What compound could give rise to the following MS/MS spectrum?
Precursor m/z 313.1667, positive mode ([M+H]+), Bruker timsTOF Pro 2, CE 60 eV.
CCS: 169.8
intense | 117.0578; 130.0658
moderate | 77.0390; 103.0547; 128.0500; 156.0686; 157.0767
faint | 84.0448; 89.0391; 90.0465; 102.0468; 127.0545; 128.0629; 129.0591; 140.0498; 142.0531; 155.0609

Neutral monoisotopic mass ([M+H]+): 313.1667 - 1.0073 = 312.1594 Da
Formula: C17H20N4O2, +2.6 ppm, RDBE 10 (one of 31 candidates at 10 ppm).
Interpretation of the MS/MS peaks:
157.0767 C10H9N2+, loss of C7H12N2O2
156.0686 C10H8N2+, loss of C7H13N2O2
140.0498 C10H6N+, loss of C7H15N3O2
130.0658 C9H8N+, loss of C8H13N3O2
128.0500 C9H6N+, loss of C8H15N3O2
117.0578 C8H7N+, loss of C9H14N3O2
90.0465 C7H6+, loss of C10H15N4O2
84.0448 C4H6NO+, loss of C13H15N3O
77.0390 C6H5+, loss of C11H16N4O2; phenyl
Suggested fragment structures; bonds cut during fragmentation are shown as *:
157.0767 *Cc1ccccc1-n1cccn1
156.0686 *Cc1ccccc1-n1cccn1
90.0465 *Cc1ccccc1*
77.0390 *c1ccccc1*
Taken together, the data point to CCN1CC(C(=O)NCc2ccccc2-n2cccn2)CC1=O (C17H20N4O2).
